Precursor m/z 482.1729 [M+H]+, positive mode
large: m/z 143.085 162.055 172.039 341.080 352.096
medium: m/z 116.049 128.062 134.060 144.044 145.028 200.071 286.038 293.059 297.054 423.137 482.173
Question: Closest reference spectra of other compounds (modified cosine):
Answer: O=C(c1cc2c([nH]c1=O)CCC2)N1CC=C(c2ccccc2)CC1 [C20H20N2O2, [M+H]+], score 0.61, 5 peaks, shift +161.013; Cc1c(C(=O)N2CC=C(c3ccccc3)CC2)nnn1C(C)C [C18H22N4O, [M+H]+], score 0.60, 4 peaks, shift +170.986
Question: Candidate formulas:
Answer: C19H28N7O4PS (-1.0 ppm), C20H34Cl2N3O4P (-1.6 ppm), C25H27N3O5S (-3.2 ppm); 150 CHNOPSFCl formulas within 5 ppm
Question: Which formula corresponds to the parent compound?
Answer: C25H27N3O5S
Question: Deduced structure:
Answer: CCc1noc(NC(C)=O)c1-c1ccc(OC)c(S(=O)(=O)N2CC=C(c3ccccc3)CC2)c1
Question: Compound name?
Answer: N-(3-ETHYL-4-{4-METHOXY-3-[(4-PHENYL-1,2,3,6-TETRAHYDROPYRIDIN-1-YL)SULFONYL]PHENYL}-1,2-OXAZOL-5-YL)ACETAMIDE
Question: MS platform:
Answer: Orbitrap ID-X
Question: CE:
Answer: NCE 15/20/30/60 merged
